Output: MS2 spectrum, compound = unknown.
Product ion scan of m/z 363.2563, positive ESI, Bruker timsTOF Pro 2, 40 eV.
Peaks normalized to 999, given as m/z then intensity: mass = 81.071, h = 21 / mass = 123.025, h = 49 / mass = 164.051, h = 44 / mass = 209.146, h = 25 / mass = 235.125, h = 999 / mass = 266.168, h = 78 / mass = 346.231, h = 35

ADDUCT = [M+H]+
FORMULA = C20H31FN4O
NAME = N-(4-aminocyclohexyl)-4-(4-ethylpiperazin-1-yl)-3-fluoro-N-methylbenzamide
SMILES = CCN1CCN(c2ccc(C(=O)N(C)C3CCC(N)CC3)cc2F)CC1
